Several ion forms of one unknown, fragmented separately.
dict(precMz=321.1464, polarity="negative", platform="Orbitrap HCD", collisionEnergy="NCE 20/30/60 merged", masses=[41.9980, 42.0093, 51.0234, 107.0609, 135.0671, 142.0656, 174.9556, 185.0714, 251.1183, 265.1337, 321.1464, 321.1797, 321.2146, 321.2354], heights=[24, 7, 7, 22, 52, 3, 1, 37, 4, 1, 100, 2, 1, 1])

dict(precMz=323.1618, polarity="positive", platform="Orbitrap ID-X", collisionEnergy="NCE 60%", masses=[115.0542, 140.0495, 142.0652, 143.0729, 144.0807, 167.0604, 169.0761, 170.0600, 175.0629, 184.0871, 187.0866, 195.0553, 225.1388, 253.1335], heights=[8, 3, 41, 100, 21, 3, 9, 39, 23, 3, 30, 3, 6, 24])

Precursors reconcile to 322.1537 from 321.1464 as [M-H]-, 322.1545 from 323.1618 as [M+H]+.
Q: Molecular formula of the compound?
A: C17H18N6O
Q: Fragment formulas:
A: from the [M-H]- precursor, 251.1183 C16H15N2O-, 185.0714 C11H9N2O-, 135.0671 C6H7N4-, 41.9980 CNO-
Q: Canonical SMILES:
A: Cc1ccnc2ccc(C(=O)NC3(c4nn[nH]n4)CCCC3)cc12
